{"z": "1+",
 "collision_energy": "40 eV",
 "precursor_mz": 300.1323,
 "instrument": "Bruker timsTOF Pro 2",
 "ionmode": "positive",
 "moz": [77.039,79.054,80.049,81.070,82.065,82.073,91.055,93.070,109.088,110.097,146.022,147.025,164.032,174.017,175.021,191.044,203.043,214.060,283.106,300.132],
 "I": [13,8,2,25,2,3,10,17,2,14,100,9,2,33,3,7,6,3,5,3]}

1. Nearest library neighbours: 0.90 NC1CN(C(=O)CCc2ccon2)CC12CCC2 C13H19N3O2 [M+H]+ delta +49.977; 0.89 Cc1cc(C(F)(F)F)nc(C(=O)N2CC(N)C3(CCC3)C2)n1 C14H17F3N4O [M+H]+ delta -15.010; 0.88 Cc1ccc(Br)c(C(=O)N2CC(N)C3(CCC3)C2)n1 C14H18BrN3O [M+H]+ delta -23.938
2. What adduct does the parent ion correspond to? [M+H]+
3. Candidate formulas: C9H22FN5OS2 (+0.1 ppm), C14H16F3N3O (+1.6 ppm), C11H26ClN3S2 (-2.2 ppm), C13H27Cl2NS (+3.0 ppm); 32 CHNOPSFCl formulas within 10 ppm
4. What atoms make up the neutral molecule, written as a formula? C14H16F3N3O
5. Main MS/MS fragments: 174.017 C7H3F3NO+; 146.022 C6H3F3N+; 81.070 C6H9+
6. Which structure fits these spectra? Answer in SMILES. NC1CN(C(=O)c2cc(C(F)(F)F)ccn2)CC12CCC2
